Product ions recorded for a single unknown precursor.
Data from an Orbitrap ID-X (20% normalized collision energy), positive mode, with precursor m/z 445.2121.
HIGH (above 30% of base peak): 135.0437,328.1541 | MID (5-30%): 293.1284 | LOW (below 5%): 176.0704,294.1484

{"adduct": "[M+H]+", "formula": "C27H28N2O4", "smiles": "CCOc1ccc(C(CNC(=O)c2ccccc2OC)c2c[nH]c3ccccc23)cc1OC"}
